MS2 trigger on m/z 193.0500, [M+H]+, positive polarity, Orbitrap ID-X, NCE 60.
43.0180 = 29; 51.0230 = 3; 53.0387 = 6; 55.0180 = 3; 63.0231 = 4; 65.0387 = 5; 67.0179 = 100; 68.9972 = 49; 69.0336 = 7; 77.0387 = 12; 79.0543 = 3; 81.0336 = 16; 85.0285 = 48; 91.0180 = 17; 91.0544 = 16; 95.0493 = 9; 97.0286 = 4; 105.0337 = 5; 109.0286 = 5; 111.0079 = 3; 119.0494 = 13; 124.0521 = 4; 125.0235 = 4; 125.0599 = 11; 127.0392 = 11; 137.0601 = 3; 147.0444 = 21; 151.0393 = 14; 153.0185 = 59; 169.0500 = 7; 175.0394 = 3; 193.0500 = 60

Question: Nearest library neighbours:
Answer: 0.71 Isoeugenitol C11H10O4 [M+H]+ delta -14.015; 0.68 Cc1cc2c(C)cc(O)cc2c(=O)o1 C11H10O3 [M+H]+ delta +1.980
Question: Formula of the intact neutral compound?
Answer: C10H8O4
Question: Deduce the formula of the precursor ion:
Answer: C10H9O4+
Question: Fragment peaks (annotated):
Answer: 153.0185 C7H5O4+, 151.0393 C8H7O3+, 147.0444 C9H7O2+
Question: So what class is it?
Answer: Benzopyrans / 1-benzopyrans
Question: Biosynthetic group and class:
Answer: Polyketides > Chromanes
Question: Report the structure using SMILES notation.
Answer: c12c(O)cc(O)cc1oc(C)cc2=O
Question: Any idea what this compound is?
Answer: Noreugenin
Question: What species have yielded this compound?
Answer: Schumanniophyton magnificum, Schumanniophyton problematicum, Pancratium maritimum and others
